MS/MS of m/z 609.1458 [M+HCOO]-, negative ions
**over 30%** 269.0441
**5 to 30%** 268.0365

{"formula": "C26H28O14", "fragments": "268.0365 C15H8O5-", "rdbe": "13", "np_class": "Shikimates and Phenylpropanoids; Flavonoids; Flavones", "smiles": "o1c(-c2ccc(O)cc2)cc(=O)c2c(O)cc(OC3OC(CO)C(O)C(O)C3OC3OCC(O)(CO)C3O)cc12", "name": "apiin", "instrument": "Orbitrap ID-X", "collision_energy": "60% (normalized)"}
